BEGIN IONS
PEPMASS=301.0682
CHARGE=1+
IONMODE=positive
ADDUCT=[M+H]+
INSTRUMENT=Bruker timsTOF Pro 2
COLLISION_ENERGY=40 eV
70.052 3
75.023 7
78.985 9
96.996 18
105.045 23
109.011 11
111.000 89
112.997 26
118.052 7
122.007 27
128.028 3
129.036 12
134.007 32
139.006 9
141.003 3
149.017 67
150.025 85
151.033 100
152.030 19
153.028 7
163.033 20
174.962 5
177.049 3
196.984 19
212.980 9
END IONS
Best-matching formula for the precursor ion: C12H17N2O3S2+. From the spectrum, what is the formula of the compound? C12H16N2O3S2. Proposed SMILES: CCC(CS(=O)(=O)Nc1nsc2ccccc12)OC.
